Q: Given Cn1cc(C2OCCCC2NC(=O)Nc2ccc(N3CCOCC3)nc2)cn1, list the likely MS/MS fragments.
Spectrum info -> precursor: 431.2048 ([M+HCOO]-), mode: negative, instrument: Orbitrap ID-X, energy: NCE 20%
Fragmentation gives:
m/z       intensity Annotation
=============================
44.998    16
178.098   100       C9H12N3O-
385.199   67        C19H25N6O3-
